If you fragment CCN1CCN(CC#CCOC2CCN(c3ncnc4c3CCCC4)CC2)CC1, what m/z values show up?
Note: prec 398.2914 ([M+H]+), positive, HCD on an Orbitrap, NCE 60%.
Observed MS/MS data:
Strong (>30%) | 162.1025 [C9H12N3+] 232.1444 [C13H18N3O+] 286.1916 [C17H24N3O+]
Medium (5-30%) | 70.0650 [C4H8N+] 72.0806 [C4H10N+] 84.0806 [C5H10N+] 127.1228 [C7H15N2+] 188.1182 [C11H14N3+] 216.1496 [C13H18N3+]
Weak (<5%) | 56.0494 [C3H6N+] 58.0650 [C3H8N+] 99.0916 [C5H11N2+] 108.0806 [C7H10N+] 111.0916 [C6H11N2+] 112.0994 [C6H12N2+] 113.1072 [C6H13N2+] 176.1182 [C10H14N3+] 185.1075 [C12H13N2+] 272.1758 [C16H22N3O+] 398.2906 [C23H36N5O+]
